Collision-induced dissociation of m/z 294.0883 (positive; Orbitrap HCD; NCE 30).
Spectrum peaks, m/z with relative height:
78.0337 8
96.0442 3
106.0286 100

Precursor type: [M+H]+
Formula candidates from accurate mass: C13H18ClF2NS (-2.2 ppm), C14H16NO4P (-2.3 ppm), C16H11N3O3 (+3.4 ppm), C7H18Cl2FN5O2 (-3.9 ppm); 18 CHNOPSFCl formulas within 5 ppm
From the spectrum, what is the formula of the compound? C16H11N3O3
Main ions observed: 106.0286 C6H4NO+, 78.0337 C5H4N+
Compound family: Organoheterocyclic compounds > Benzopyrans > 1-benzopyrans
What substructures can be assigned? amide; benzene ring; pyridine
Give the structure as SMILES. O=C(NN=Cc1coc2ccccc2c1=O)c1cccnc1
What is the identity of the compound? STAT5 Inhibitor
